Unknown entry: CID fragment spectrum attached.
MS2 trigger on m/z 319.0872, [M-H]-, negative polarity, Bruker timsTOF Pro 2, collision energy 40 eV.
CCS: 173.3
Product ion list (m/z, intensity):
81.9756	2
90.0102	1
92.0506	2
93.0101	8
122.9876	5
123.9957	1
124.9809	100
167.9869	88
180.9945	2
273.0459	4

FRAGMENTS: 273.0459 C12H9N4O2S-, 167.9869 C5H2N3O2S-, 124.9809 C4HN2OS-
NEUTRAL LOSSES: C2H6O (ethanol) to 273.0459
FORMULA: C14H16N4O3S
SMILES: CCOC(=O)Nc1scnc1C(=O)NCCc1cccnc1
NAME: ethyl N-(4-{[2-(pyridin-3-yl)ethyl]carbamoyl}-1,3-thiazol-5-yl)carbamate
